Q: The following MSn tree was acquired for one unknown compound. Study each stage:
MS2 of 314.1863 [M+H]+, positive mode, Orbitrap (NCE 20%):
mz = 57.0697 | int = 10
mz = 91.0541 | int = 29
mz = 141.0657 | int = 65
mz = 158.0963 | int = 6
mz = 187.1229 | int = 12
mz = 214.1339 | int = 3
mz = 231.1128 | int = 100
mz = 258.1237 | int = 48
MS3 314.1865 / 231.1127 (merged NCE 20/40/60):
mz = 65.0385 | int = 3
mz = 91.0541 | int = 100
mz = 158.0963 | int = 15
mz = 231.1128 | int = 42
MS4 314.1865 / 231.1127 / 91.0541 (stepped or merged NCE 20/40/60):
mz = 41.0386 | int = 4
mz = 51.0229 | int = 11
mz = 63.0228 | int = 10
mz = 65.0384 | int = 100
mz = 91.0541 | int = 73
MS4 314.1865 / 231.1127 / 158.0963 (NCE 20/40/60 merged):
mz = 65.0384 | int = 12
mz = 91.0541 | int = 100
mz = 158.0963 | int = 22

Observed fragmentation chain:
C18H24N3O2+, minus C5H9N gives C13H15N2O2+, minus C6H8N2O2 gives C7H7+
C18H24N3O2+, minus C5H9N gives C13H15N2O2+, minus C2H3NO2 gives C11H12N+
1. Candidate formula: C18H23N3O2
2. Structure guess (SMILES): CC(C)(C)OC(=O)N1CC2CC1C(C#N)N2Cc1ccccc1
